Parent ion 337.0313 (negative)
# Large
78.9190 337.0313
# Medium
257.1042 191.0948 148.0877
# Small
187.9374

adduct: [M-H]-
neutral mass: 338.0378
formula: C13H15BrN4O2
fragments: 257.1042 C13H13N4O2-; 191.0948 C9H11N4O-; 148.0877 C8H10N3-; 78.9190 Br-
rdbe: 8
smiles: Cc1nc(C2CCCCN2C(=O)c2ccoc2Br)n[nH]1
name: 1-(2-bromofuran-3-carbonyl)-2-(5-methyl-1H-1,2,4-triazol-3-yl)piperidine
instrument: Bruker timsTOF Pro 2
collision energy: 20 eV
ccs: 169.7
